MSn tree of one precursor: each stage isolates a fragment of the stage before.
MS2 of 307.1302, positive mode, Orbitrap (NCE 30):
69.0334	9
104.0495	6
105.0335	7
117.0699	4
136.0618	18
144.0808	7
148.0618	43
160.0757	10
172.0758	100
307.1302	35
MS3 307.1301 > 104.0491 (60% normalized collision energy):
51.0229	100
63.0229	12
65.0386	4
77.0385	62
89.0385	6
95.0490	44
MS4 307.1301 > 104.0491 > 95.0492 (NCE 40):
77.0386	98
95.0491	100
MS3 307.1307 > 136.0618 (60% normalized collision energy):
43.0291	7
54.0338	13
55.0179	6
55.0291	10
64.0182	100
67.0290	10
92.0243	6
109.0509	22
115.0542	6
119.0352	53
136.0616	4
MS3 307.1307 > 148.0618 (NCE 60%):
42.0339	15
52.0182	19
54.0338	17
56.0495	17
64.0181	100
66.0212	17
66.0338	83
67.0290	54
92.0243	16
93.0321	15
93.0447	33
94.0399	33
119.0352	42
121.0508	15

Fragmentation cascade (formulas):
C16H15N6O+ -(C11H9NO)-> C5H6N5+
C16H15N6O+ -(C10H9NO)-> C6H6N5+
1. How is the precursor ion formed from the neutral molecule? [M+H]+
2. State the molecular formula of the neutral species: C16H14N6O
3. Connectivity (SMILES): c1ccc(-c2nc(CCNc3ncnc4[nH]ncc34)co2)cc1
